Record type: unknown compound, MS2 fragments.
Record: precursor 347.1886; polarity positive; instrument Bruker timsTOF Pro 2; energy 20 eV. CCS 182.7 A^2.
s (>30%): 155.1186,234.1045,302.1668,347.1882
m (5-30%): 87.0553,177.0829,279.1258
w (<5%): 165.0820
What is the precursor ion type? [M+H]+. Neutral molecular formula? C18H23FN4O2. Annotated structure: CN(Cc1cc(C#N)ccc1F)C(=O)CN(CC(N)=O)C1CCCC1.
